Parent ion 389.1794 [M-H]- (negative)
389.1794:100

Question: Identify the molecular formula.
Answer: C20H24F2N4O2
Question: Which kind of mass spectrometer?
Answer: Orbitrap ID-X
Question: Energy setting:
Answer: 20% (normalized)
